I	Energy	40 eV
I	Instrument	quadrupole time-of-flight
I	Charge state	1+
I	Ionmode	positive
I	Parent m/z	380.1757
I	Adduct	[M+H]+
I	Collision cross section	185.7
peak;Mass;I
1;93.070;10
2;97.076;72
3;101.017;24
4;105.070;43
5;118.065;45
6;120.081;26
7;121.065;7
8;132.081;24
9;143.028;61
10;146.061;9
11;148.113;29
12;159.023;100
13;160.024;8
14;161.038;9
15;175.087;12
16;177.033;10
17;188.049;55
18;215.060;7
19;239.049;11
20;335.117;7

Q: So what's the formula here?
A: C17H25N5O3S
Q: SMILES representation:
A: Cc1nc(S(=O)(=O)NCC(=O)NCc2ccccc2CN(C)C)cn1C
